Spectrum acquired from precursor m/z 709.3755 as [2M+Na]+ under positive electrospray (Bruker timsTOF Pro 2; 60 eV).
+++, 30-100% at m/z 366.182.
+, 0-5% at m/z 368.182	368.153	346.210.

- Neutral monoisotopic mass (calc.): 343.1930
- Determine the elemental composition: C16H29N3O3S
- Write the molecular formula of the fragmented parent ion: C32H58N6NaO6S2+
- From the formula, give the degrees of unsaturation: 4
